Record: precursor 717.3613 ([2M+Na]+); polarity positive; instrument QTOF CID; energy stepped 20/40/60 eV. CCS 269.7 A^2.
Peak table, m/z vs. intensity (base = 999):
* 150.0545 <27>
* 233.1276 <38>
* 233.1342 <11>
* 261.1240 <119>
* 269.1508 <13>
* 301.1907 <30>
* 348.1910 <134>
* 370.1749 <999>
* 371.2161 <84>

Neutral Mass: 347.1845
Formula: C18H25N3O4
Smiles: Cc1nc(C2CC2)oc1C(=O)N1CCCCC1C(=O)N1CCOCC1
